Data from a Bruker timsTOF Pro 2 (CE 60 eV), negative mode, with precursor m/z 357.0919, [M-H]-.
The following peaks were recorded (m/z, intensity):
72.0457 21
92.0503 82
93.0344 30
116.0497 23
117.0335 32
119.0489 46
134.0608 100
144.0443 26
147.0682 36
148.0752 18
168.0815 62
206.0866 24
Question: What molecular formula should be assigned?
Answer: C18H18N2O4S
Question: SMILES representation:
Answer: CCC(=O)Nc1cccc(C(=O)NC2CS(=O)(=O)c3ccccc32)c1
